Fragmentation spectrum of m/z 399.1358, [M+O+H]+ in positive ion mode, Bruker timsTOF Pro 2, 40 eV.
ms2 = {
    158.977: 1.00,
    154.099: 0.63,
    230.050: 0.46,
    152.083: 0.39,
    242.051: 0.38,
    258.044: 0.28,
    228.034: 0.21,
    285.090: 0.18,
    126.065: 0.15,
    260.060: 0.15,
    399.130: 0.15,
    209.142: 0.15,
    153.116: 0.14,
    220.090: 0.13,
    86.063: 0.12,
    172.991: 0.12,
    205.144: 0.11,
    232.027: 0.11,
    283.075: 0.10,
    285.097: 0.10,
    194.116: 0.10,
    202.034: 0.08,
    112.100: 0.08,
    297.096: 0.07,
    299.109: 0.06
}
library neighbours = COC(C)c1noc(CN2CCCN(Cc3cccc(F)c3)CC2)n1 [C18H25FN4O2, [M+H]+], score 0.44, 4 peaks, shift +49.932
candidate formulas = C18H24Cl2N4O (+2.3 ppm), C18H32Cl2S2 (+3.6 ppm), C21H19F5O (-5.2 ppm), C13H26F3O7P (-8.4 ppm); 131 CHNOPSFCl formulas within 10 ppm
formula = C18H24Cl2N4O
precursor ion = C18H25Cl2N4O2+
smiles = Cc1nc(CN2CCCN(CCCc3c(Cl)cccc3Cl)CC2)no1
